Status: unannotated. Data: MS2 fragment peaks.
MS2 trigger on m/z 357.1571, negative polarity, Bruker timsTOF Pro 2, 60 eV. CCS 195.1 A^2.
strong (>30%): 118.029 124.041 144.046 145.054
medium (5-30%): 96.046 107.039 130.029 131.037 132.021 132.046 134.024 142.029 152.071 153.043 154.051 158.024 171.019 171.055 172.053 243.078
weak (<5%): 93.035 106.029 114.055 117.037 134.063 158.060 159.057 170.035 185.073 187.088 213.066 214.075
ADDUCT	[M-H]-
FORMULA	C18H22N4O4
SMILES	Cc1c(C(=O)N2CCCC2C(=O)O)nnn1-c1ccc(OC(C)C)cc1
